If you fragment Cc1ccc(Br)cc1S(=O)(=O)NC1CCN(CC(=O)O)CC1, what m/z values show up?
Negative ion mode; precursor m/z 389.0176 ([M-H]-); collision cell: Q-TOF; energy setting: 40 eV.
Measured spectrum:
**strong (over 30%)** 78.9182 [Br-], 247.9379 [C7H7BrNO2S-]
**medium (5 to 30%)** 232.9274 [C7H6BrO2S-], 287.9689 [C10H11BrNO2S-], 331.0125 [C12H16BrN2O2S-], 345.0275 [C13H18BrN2O2S-]
Collision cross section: 191.2
